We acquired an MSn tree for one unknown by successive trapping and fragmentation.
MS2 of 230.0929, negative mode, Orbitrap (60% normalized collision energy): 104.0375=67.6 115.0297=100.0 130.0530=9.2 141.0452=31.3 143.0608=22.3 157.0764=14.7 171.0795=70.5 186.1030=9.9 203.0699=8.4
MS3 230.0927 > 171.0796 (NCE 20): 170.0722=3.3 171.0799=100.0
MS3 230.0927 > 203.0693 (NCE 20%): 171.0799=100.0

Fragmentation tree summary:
C12H12N3O2- -(C2H3O2)-> C10H9N3-
C12H12N3O2- -(C2H3)-> C10H9N3O2-
adduct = [M-H]-
formula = C12H13N3O2
name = 6-cyclopropyl-1,3-dimethyl-1H-pyrazolo[3,4-b]pyridine-4-carboxylic acid
smiles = c12c(C(=O)O)cc(C3CC3)nc1n(C)nc2C
